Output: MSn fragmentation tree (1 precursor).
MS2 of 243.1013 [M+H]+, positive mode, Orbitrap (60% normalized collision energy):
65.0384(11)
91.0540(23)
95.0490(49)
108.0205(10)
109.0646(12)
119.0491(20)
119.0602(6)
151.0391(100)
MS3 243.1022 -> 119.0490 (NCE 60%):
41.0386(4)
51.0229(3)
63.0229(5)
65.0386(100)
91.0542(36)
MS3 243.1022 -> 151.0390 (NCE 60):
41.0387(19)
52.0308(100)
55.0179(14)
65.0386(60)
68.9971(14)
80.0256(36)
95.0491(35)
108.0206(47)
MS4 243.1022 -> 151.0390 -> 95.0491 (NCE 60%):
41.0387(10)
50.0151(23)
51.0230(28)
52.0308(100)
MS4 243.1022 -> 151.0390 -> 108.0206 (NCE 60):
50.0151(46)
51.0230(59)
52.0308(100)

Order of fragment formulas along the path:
C15H15O3+ -(C7H8O2)-> C8H7O+
C15H15O3+ -(C7H8)-> C8H7O3+ -(C2O2)-> C6H7O+
C15H15O3+ -(C7H8)-> C8H7O3+ -(C2H3O)-> C6H4O2+
Q: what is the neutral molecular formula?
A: C15H14O3
Q: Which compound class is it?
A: Benzene and substituted derivatives / Benzophenones
Q: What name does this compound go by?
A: Mexenone
Q: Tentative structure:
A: COc1ccc(C(=O)c2ccc(C)cc2)c(O)c1
